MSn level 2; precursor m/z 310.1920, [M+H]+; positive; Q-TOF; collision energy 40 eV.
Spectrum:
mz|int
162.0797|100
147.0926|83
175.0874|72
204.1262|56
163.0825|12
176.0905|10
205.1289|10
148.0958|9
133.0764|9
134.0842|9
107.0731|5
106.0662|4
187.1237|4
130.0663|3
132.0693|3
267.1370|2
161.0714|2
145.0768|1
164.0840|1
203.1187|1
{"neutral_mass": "309.1841", "precursor_ion": "C19H24N3O+", "fragments": "204.1262 C12H16N2O+, 175.0874 C10H11N2O+, 162.0797 C9H10N2O+, 147.0926 C9H11N2+, 133.0764 C8H9N2+", "formula": "C19H23N3O", "rdbe": "10", "groups": "lactam, aniline nitrogen, benzene ring, pyridine", "smiles": "CCCN1C(=O)CCc2cc(NCc3ccc(C)cn3)ccc21"}
